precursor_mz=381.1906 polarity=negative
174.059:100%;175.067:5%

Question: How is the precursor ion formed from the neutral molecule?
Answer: [M-H]-
Question: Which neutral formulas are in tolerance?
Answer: C15H31ClN4O5 (-1.1 ppm), C22H24F2N4 (+2.5 ppm), C24H30O2S (+3.2 ppm); 65 CHNOPSFCl formulas within 10 ppm
Question: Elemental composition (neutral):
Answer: C22H24F2N4
Question: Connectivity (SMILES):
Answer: Fc1ccc(CN2CCC(NC(c3ccc(F)cc3)c3ncc[nH]3)CC2)cc1
Question: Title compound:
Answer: N-[(4-fluorophenyl)(1H-imidazol-2-yl)methyl]-1-[(4-fluorophenyl)methyl]piperidin-4-amine
Question: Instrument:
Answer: Bruker timsTOF Pro 2
Question: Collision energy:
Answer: 40 eV
Question: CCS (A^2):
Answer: 209.8
